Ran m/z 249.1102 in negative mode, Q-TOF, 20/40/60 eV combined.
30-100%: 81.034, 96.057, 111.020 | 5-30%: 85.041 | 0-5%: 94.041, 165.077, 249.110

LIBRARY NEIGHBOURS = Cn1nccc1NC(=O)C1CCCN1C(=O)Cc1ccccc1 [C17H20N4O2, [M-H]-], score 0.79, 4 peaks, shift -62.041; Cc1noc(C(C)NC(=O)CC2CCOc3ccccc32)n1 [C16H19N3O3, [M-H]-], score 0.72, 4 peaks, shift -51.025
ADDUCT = [M-H]-
FORMULA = C10H14N6O2
FRAGMENTS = 96.057 C4H6N3-, 94.041 C4H4N3-, 85.041 C3H5N2O-
SMILES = Cc1noc(C(C)NC(=O)Nc2ccnn2C)n1
NAME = 1-[1-(3-methyl-1,2,4-oxadiazol-5-yl)ethyl]-3-(1-methyl-1H-pyrazol-5-yl)urea
